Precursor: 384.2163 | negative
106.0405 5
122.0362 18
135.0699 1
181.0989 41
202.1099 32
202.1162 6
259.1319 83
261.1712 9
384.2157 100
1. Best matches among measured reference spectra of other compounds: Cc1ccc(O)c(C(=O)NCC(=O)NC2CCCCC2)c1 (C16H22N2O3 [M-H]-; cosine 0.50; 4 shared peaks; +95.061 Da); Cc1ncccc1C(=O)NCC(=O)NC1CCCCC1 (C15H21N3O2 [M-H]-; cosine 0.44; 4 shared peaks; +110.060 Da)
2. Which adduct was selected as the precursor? [M-H]-
3. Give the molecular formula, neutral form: C19H27N7O2
4. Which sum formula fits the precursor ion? C19H26N7O2-
5. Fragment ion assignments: 259.1319 C12H15N6O-, 202.1099 C10H12N5-, 181.0989 C9H13N2O2-, 122.0362 C5H4N3O-, 106.0405 C5H4N3-
6. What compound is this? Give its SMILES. Cc1cc(C)nc(-n2nc(C)cc2NC(=O)CNC2CCCCC2C(N)=O)n1
7. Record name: 2-[({[1-(4,6-dimethylpyrimidin-2-yl)-3-methyl-1H-pyrazol-5-yl]carbamoyl}methyl)amino]cyclohexane-1-carboxamide
8. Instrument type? Bruker timsTOF Pro 2
9. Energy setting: 20 eV
10. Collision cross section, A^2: 199.7
